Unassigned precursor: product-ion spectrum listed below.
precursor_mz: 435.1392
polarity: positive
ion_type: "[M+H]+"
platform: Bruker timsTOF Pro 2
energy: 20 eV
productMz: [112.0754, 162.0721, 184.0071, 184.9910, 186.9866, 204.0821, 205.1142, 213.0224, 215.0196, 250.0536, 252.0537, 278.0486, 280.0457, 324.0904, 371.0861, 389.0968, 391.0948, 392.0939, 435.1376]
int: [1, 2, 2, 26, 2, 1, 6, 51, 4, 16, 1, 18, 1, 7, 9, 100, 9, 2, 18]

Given [M+H]+, one obtains M = 435.1392 - 1.0073 = 434.1319 Da.
254 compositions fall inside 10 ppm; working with C21H23FN2O5S (+1.7 ppm; RDBE 11).
Explained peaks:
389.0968 C19H18FN2O4S+, loss of ethanol (C2H6O)
371.0861 C19H16FN2O3S+, loss of C2H8O2
324.0904 C15H18NO5S+, loss of C6H6FN
278.0486 C13H12NO4S+, loss of C8H12FNO
250.0536 C12H12NO3S+, loss of C9H12FNO2
205.1142 C12H14FN2+, loss of C9H10O5S
Fragmentation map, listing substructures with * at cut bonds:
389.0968 *C(=O)c1ccccc1S(=O)(=O)N1CCC(C(=O)Nc2ccc(F)cc2)CC1
324.0904 *C(=O)C1CCN(S(=O)(=O)c2ccccc2C(=O)OCC)CC1
278.0486 *C(=O)c1ccccc1S(=O)(=O)N1CCC(C(*)=O)CC1
Confirmed: CCOC(=O)c1ccccc1S(=O)(=O)N1CCC(C(=O)Nc2ccc(F)cc2)CC1 (C21H23FN2O5S).
